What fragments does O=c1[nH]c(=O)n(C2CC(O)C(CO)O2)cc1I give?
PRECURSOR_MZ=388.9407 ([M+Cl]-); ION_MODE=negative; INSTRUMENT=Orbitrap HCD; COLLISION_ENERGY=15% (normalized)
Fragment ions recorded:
major (>30%)	236.9159 352.9620
moderate (5-30%)	388.9390
